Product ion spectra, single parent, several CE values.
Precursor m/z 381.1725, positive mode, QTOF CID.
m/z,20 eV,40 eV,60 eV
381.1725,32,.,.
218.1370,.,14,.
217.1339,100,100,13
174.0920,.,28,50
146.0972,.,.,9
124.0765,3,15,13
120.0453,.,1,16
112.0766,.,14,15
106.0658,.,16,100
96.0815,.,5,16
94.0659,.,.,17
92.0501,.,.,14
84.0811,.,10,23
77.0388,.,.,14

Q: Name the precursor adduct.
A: [M+H]+
Q: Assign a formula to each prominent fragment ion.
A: 217.1339 C13H17N2O+; 112.0766 C6H10NO+; 96.0815 C6H10N+; 84.0811 C5H10N+; 77.0388 C6H5+
Q: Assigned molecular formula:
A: C21H21FN4O2
Q: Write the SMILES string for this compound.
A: O=C(Nc1ccccc1)C1CCCN(Cc2nc(-c3ccc(F)cc3)no2)C1
